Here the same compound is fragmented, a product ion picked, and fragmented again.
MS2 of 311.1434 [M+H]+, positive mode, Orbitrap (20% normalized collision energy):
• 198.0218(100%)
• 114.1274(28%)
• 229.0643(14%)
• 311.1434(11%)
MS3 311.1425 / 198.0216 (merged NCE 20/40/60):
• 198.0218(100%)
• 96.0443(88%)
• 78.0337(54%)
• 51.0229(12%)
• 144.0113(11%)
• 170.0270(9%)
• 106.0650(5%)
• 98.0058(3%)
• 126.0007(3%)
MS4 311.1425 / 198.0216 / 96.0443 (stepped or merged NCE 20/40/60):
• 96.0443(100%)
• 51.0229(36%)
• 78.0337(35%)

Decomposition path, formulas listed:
C15H23N2O3S+, minus C7H15N gives C8H8NO3S+, minus C3H2O2S gives C5H6NO+
Question: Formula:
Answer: C15H22N2O3S
Question: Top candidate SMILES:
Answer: CC(C(=O)N(C)C1CCCCC1)S(=O)(=O)c1ccccn1
